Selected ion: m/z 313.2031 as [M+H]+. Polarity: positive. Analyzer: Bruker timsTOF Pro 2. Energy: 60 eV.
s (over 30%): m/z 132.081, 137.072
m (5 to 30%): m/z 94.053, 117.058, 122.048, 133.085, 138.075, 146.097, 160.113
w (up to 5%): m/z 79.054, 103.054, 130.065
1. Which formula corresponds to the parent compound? C18H24N4O
2. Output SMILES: [nH]1nc(C(=O)N2CCCc3cc(CCN)ccc32)cc1C(C)C
